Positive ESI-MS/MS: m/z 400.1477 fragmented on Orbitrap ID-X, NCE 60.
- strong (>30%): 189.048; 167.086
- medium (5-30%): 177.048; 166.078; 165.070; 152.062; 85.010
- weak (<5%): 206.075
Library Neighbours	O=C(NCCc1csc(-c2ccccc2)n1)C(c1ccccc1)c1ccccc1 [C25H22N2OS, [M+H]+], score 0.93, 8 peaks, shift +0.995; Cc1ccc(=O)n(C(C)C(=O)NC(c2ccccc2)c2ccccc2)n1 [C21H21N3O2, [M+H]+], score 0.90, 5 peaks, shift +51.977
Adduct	[M+H]+
Neutral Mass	399.1405
Candidate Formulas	C24H21N3OS (-0.3 ppm), C22H23FNO3P (+1.2 ppm), C13H21ClF3N7O2 (+1.7 ppm), C14H22FN9S2 (-4.9 ppm); 69 CHNOPSFCl formulas within 5 ppm
Formula	C24H21N3OS
Fragments	189.048 C10H9N2S+, 177.048 C9H9N2S+, 167.086 C13H11+, 166.078 C13H10+, 165.070 C13H9+
Class	Benzenoids > Benzene and substituted derivatives > Diphenylmethanes
Smiles	O=C(NCCc1csc(-c2ccccn2)n1)C(c1ccccc1)c1ccccc1
